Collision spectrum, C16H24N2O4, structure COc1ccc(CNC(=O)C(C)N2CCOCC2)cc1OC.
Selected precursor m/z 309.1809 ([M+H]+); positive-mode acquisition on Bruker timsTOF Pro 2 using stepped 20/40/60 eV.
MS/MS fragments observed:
70.065 35
90.047 30
91.054 36
107.049 190
114.092 896
135.044 55
151.076 999
309.181 134
Collision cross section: 179.5
